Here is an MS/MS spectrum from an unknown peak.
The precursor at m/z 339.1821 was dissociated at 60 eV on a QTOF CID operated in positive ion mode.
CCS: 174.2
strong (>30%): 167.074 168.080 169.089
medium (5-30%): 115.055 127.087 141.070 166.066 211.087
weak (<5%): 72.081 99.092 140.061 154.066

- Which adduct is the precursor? [M+H]+
- State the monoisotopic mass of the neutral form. 338.1743
- Label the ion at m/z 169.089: C12H11N+
- what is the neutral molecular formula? C19H22N4O2
- Structural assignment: CCN1CCN(C(=O)NCc2cccc(-c3cccnc3)c2)CC1=O
